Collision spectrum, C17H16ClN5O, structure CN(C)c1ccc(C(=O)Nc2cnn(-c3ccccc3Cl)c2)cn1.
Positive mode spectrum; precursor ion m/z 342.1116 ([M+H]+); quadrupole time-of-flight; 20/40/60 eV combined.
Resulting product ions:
79.042:2.3 (C5H5N+),80.050:12.4 (C5H6N+),94.066:8.6,107.061:11.4 (C6H7N2+),110.021:2.6,121.076:16.3 (C7H9N2+),122.084:18.2 (C7H10N2+),135.056:42.9 (C7H7N2O+),135.092:26.8,138.011:2.9,138.053:3.6,149.071:55.9 (C8H9N2O+),166.084:17.0,178.098:4.2,215.093:3.0 (C11H11N4O+),342.112:100.0 (C17H17ClN5O+)
Ion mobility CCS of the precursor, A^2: 182.3
